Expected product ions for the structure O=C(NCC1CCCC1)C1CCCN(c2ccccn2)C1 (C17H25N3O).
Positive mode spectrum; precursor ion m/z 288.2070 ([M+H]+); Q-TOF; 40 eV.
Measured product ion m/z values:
78.034 <2> (C5H4N+)
94.065 <4> (C6H8N+)
96.045 <9> (C5H6NO+)
107.061 <17> (C6H7N2+)
112.076 <4> (C6H10NO+)
121.076 <11> (C7H9N2+)
133.077 <21> (C8H9N2+)
161.108 <100> (C10H13N2+)
171.092 <8> (C11H11N2+)
188.119 <10> (C11H14N3+)
189.103 <41> (C11H13N2O+)
194.155 <4> (C12H20NO+)
